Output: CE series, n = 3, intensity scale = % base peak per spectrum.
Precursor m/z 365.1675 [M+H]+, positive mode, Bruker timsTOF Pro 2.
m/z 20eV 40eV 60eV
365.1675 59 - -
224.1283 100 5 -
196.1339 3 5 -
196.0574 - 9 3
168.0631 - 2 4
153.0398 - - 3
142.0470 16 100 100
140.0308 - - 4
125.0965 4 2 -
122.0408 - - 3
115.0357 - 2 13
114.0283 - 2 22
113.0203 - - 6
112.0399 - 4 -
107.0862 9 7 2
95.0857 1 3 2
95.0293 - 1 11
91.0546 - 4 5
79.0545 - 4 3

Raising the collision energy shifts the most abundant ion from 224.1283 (C12H18NO3+) to 142.0470 (C7H6F2N+).
Question: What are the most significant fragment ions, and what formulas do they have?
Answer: 224.1283 C12H18NO3+; 142.0470 C7H6F2N+; 115.0357 C6H5F2+; 114.0283 C6H4F2+; 95.0293 C6H4F+
Question: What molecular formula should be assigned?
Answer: C19H22F2N2O3
Question: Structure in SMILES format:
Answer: C1(C(=O)N2CC(C3CCOCC3)C2)CC(=O)N(c2cc(F)cc(F)c2)C1
Question: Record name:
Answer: 1-(3,5-difluorophenyl)-4-[3-(oxan-4-yl)azetidine-1-carbonyl]pyrrolidin-2-one
